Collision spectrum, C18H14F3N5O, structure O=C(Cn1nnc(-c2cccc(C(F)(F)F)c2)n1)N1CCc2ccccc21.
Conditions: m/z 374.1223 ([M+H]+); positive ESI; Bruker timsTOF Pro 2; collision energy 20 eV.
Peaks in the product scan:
374.123=100 "C18H15F3N5O+"
160.076=98 "C10H10NO+"
132.081=72 "C9H10N+"
346.118=45
318.122=33
146.061=15 "C9H8NO+"
289.096=14
Collision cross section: 192.0
